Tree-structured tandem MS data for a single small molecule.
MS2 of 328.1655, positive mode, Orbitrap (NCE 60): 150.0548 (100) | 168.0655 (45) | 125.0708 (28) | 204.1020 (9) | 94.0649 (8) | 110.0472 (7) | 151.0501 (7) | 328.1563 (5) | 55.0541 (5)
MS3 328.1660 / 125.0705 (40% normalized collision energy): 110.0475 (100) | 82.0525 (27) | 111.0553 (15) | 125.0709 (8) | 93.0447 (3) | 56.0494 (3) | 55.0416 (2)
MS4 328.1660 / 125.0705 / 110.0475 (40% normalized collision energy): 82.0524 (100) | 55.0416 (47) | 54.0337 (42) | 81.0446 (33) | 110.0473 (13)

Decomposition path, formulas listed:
C18H22N3O3+, minus C12H13NO2 gives C6H9N2O+, minus CH3 gives C5H6N2O+
{"adduct": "[M+H]+", "formula": "C18H21N3O3", "smiles": "COc1ccc(NC(=O)c2c(C)cc(C)n(CC3CC3)c2=O)cn1"}
